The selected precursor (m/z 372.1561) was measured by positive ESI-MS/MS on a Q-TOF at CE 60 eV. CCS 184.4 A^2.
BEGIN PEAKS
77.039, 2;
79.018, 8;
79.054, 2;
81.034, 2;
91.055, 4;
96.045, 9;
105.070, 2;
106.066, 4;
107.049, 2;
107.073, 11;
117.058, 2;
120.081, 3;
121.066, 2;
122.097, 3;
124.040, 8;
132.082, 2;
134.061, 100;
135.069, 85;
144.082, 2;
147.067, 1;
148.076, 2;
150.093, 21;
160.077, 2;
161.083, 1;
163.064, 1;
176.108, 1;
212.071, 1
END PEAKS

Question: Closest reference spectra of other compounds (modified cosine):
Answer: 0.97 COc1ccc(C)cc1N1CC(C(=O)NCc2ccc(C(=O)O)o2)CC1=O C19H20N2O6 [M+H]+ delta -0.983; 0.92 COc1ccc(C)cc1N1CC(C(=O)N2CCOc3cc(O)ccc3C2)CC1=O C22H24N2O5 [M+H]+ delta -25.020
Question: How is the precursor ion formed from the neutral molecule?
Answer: [M+H]+
Question: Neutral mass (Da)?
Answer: 371.1481
Question: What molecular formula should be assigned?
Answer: C19H21N3O5
Question: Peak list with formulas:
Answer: 150.093 C9H12NO+; 135.069 C8H9NO+; 134.061 C8H8NO+; 124.040 C6H6NO2+; 107.073 C7H9N+; 106.066 C7H8N+; 96.045 C5H6NO+; 79.018 C5H3O+
Question: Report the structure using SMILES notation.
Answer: COc1ccc(C)cc1N1CC(C(=O)NCc2ccc(C(N)=O)o2)CC1=O
